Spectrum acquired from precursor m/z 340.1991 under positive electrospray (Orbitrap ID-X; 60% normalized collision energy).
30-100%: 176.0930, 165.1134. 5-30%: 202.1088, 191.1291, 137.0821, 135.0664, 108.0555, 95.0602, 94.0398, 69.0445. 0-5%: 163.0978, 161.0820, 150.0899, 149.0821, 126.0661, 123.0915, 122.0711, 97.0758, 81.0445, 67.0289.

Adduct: [M+H]+. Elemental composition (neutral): C16H21N9. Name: N-ethyl-2-(4-{3-methyl-[1,2,4]triazolo[4,3-a]pyrazin-8-yl}piperazin-1-yl)pyrimidin-4-amine. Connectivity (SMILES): CCNc1ccnc(N2CCN(c3nccn4c(C)nnc34)CC2)n1.
